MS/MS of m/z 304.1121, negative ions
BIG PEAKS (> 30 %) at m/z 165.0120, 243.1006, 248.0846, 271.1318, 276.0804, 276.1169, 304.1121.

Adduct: [M-H]-
Candidate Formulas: C14H21ClFNO3 (-0.1 ppm), C15H19N3O2S (-1.4 ppm), C7H21ClFN7OS (-2.3 ppm), C8H16FN9OS (+3.7 ppm); 22 CHNOPSFCl formulas within 5 ppm
Formula: C15H19N3O2S
Fragments: 276.1169 C14H18N3OS-; 276.0804 C13H14N3O2S-; 271.1318 C15H17N3O2-; 243.1006 C13H13N3O2-; 165.0120 C7H5N2OS-
Smiles: C1(=O)CSc2ncc(C(=O)NCC3(CC)CCC3)cc2N1
Instrument: Orbitrap ID-X
Collision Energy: 45% (normalized)
